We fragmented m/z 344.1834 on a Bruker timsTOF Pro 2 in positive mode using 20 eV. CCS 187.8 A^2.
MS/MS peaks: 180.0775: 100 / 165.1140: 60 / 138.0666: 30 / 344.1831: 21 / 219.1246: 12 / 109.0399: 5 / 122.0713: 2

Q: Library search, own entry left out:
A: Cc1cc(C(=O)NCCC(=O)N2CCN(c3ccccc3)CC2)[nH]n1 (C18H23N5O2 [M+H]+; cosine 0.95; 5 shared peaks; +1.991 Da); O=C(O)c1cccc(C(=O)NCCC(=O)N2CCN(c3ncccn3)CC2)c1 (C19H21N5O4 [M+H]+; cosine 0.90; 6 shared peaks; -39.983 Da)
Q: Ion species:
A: [M+H]+
Q: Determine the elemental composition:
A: C16H21N7O2
Q: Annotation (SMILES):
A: Cc1cc(C(=O)NCCC(=O)N2CCN(c3ncccn3)CC2)[nH]n1
Q: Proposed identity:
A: 3-methyl-N-{3-oxo-3-[4-(pyrimidin-2-yl)piperazin-1-yl]propyl}-1H-pyrazole-5-carboxamide
